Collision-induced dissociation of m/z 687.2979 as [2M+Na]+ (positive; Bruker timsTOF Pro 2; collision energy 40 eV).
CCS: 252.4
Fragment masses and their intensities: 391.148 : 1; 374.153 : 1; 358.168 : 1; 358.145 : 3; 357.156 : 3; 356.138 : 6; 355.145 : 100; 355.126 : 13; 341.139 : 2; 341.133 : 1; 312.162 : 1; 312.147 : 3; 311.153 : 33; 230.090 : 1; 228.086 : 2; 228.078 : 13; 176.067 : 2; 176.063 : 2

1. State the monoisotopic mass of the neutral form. 332.1536
2. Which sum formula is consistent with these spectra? C18H21FN2O3
